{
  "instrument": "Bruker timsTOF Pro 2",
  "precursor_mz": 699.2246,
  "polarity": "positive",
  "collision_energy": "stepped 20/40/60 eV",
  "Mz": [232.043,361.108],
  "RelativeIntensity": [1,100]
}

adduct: [2M+Na]+
formula: C18H15FN4O2
